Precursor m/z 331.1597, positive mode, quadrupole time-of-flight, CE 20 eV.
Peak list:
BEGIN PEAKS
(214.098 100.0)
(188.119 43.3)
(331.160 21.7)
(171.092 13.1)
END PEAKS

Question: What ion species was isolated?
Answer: [M+H]+
Question: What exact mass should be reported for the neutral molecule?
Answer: 330.1514
Question: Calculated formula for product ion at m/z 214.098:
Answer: C12H12N3O+
Question: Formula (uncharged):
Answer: C17H22N4OS
Question: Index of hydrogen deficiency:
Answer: 9
Question: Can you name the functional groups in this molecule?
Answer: urea, thioether, benzene ring, imidazole
Question: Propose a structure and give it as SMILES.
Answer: CSC1(CNC(=O)NCc2nc3ccccc3n2C2CC2)CC1
Question: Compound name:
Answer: 1-[(1-cyclopropyl-1H-1,3-benzodiazol-2-yl)methyl]-3-{[1-(methylsulfanyl)cyclopropyl]methyl}urea
